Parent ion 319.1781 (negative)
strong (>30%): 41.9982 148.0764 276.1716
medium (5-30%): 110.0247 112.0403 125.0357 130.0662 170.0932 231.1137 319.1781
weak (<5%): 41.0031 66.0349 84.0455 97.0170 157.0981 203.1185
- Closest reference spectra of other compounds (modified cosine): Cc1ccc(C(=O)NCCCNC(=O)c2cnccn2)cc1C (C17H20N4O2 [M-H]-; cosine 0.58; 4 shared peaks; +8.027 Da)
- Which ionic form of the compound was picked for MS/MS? [M-H]-
- Candidate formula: C16H24N4O3
- Give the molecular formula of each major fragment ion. 276.1716 C15H22N3O2-, 148.0764 C9H10NO-, 41.9982 CNO-
- Annotated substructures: amide, secondary amine, benzene ring
- Structure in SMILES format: CC(NC(=O)CNC(C)(C(N)=O)c1ccccc1)C(=O)N(C)C
- Instrument: Orbitrap ID-X, MSn scans merged into one pseudo-MS2
- Energy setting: merged NCE 20/30/40/60
